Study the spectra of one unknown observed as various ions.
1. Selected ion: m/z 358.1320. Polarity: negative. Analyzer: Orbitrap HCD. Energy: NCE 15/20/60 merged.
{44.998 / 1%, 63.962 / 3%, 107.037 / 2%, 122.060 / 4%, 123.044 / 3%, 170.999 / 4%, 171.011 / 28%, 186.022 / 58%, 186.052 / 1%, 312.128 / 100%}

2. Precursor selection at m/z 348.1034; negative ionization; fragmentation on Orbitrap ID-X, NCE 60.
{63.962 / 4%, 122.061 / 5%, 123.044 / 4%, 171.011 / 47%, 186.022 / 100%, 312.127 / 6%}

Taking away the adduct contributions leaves 313.1338 from 358.1320 as [M+HCOO]-, 313.1340 from 348.1034 as [M+Cl]-.
Molecular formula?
C15H23NO4S
Main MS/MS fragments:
from the [M+HCOO]- precursor, 312.128 C15H22NO4S-; 186.022 C7H8NO3S-; 171.011 C7H7O3S-; 170.999 C6H5NO3S-
What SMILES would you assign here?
COc1cccc(S(=O)(=O)NCC(O)C2CCCCC2)c1
